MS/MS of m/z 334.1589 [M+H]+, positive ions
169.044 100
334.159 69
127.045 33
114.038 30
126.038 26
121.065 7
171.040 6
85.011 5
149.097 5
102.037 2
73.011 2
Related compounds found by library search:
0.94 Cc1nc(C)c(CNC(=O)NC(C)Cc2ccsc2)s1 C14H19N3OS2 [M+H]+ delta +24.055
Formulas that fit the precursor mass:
C17H23N3O2S (+1.6 ppm), C15H25FNO4P (+3.3 ppm), C14H27ClF3NS (+3.4 ppm), C11H26Cl2FN5O (+5.3 ppm), C13H19N9S (+9.6 ppm); 45 CHNOPSFCl formulas within 10 ppm
Which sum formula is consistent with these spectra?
C17H23N3O2S
Main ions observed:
169.044 C7H9N2OS+, 127.045 C6H9NS+, 126.038 C6H8NS+, 121.065 C8H9O+, 114.038 C5H8NS+
Precursor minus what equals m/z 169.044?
C10H15NO
Structure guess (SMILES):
C(c1cccc(OC)c1)C(C)NC(=O)NCc1sc(C)nc1C
Identify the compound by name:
3-[(2,4-dimethyl-1,3-thiazol-5-yl)methyl]-1-[1-(3-methoxyphenyl)propan-2-yl]urea
Instrument:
Bruker timsTOF Pro 2
Energy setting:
20/40/60 eV combined
CCS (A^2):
171.8
